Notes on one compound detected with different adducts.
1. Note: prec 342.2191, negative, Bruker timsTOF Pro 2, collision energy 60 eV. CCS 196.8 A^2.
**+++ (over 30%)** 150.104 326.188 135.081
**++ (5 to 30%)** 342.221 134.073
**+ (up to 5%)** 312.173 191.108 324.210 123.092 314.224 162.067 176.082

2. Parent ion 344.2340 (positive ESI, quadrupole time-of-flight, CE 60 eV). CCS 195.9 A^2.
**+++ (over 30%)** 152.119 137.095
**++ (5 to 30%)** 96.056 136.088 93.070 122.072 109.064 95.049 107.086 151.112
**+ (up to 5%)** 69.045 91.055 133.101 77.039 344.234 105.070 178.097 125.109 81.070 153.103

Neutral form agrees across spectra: 343.2264 from 342.2191 as [M-H]-; 343.2267 from 344.2340 as [M+H]+.
Formula: C20H29N3O2
Fragments: from the [M-H]- precursor, 326.188 C19H24N3O2-; 312.173 C18H22N3O2-; 150.104 C8H12N3-; 135.081 C9H11O-; 134.073 C7H8N3-
Smiles: CC(C)(C)c1ncc(NC(=O)CC23CC4CC(CC(O)(C4)C2)C3)cn1
